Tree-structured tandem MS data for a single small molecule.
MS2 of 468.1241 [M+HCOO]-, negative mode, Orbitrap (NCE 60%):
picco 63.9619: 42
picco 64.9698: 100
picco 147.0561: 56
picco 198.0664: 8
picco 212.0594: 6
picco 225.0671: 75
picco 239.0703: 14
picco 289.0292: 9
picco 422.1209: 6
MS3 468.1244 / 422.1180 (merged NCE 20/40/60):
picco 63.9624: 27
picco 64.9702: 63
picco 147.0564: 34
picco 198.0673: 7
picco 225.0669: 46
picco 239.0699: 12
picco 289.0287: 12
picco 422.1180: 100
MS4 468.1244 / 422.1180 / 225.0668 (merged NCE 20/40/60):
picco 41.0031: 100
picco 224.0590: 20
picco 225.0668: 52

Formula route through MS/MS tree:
C23H22N3O6S-, minus CH2O2 gives C22H20N3O4S-, minus C9H11NO2S gives C13H9N2O2-
formula	C22H21N3O4S
smiles	Cc1ccc(CNS(=O)(=O)c2ccc3c(c2)C(=O)N(C)c2ncccc2O3)cc1C
